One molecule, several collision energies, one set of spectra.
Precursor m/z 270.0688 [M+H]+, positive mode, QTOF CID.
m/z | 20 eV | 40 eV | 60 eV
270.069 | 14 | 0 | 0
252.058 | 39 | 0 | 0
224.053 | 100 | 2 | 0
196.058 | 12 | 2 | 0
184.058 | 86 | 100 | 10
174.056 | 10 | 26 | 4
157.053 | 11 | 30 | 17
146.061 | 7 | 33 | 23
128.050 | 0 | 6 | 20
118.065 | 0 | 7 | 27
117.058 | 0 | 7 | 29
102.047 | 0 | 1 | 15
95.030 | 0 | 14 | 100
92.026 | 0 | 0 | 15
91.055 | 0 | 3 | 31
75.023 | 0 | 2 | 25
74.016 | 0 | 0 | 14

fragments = 252.058 C11H8F2N3O2+; 95.030 C6H4F+; 75.023 C6H3+
formula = C11H9F2N3O3
smiles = Cc1c(C(=O)O)nnn1-c1ccc(OC(F)F)cc1
